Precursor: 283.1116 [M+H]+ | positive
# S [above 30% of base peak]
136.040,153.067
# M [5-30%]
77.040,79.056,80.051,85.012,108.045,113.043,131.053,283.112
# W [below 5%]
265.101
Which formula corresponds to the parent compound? C13H18N2O3S. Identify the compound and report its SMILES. O=C(NC1(CO)CCSCC1)c1ncoc1C1CC1. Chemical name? 5-cyclopropyl-N-[4-(hydroxymethyl)thian-4-yl]-1,3-oxazole-4-carboxamide. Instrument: Bruker timsTOF Pro 2. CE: 20/40/60 eV combined. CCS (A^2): 165.6.
